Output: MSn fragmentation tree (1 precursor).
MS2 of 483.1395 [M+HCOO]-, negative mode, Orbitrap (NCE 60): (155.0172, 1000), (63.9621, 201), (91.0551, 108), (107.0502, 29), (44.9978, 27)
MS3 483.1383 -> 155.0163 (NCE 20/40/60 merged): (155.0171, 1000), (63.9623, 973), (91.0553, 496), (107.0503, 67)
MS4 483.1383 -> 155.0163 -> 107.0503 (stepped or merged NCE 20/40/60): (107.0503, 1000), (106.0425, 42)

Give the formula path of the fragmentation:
C25H24FN2O5S- -(C18H17FN2O3)-> C7H7O2S- -(OS)-> C7H7O-
Q: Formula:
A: C24H23FN2O3S
Q: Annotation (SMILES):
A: Cc1ccc(S(=O)(=O)N2CCCc3cc(NC(=O)Cc4ccc(F)cc4)ccc32)cc1
Q: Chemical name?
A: 2-(4-fluorophenyl)-N-[1-(4-methylbenzenesulfonyl)-1,2,3,4-tetrahydroquinolin-6-yl]acetamide
